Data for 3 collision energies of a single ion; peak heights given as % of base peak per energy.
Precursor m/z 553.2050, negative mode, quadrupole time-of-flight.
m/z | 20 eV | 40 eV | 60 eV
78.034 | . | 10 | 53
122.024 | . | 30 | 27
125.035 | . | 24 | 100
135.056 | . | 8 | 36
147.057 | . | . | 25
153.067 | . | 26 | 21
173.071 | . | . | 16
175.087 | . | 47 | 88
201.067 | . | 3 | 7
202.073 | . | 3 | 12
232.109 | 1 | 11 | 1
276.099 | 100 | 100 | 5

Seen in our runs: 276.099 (C13H14N3O4-) tops the low-energy scan, 125.035 (C5H5N2O2-) tops the high-energy scan.
Precursor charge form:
[2M-H]-
Write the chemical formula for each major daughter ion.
276.099 C13H14N3O4-; 232.109 C12H14N3O2-; 175.087 C10H11N2O-; 173.071 C10H9N2O-; 153.067 C7H9N2O2-; 147.057 C8H7N2O-; 135.056 C7H7N2O-; 125.035 C5H5N2O2-
What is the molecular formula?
C13H15N3O4
SMILES:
CNC(=O)C1CCCN1C(=O)c1ccc(C(=O)O)nc1
